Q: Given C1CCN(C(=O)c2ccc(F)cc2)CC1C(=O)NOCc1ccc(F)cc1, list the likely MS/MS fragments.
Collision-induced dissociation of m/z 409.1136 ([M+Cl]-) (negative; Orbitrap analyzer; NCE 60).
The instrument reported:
s (above 30% of base peak): 95.0297. m (5-30%): 41.9981, 93.0340, 123.0247, 125.0403, 138.0355, 139.0196. w (below 5%): 103.0185, 108.0449, 155.0167, 164.0509.
